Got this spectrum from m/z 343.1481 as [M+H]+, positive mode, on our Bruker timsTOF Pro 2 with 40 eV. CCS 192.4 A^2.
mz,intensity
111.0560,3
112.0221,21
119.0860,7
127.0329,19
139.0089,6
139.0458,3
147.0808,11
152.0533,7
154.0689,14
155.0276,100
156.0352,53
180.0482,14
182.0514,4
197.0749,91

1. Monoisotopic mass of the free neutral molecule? 342.1402
2. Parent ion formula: C19H23N2O2S+
3. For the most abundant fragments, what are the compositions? 197.0749 C9H13N2OS+, 156.0352 C6H8N2OS+, 155.0276 C6H7N2OS+
4. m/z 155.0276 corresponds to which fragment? C6H7N2OS+
5. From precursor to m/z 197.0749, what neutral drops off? C10H10O
6. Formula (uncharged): C19H22N2O2S
7. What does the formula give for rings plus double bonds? 10
8. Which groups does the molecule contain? amide; benzene ring; thiazole
9. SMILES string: N(C(=O)c1sc(CC2CC2)nc1C)C1CCOc2c(C)cccc21
